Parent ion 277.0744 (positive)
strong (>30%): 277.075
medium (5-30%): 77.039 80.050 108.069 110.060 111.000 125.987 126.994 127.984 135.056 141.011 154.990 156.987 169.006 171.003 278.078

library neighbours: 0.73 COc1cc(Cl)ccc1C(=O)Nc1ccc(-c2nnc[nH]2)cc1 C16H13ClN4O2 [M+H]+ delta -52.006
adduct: [M+H]+
candidate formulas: C14H13ClN2O2 (+2.1 ppm), C6H11F3N4O5 (-3.7 ppm), C12H17FO2S2 (+6.2 ppm), C15H8N4O2 (+8.7 ppm), C7H18ClFN4S2 (+9.3 ppm); 44 CHNOPSFCl formulas within 10 ppm
formula: C14H13ClN2O2
fragments: 169.006 C8H6ClO2+, 154.990 C7H4ClO2+, 141.011 C7H6ClO+, 135.056 C7H7N2O+, 125.987 C6H3ClO+, 111.000 C6H4Cl+, 108.069 C6H8N2+, 77.039 C6H5+
groups: amide, methoxy, benzene ring, pyridine, aryl chloride
smiles: COc1cc(Cl)cc(C(=O)Nc2cncc(C)c2)c1
instrument: Bruker timsTOF Pro 2
collision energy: 20/40/60 eV combined
ccs: 169.7
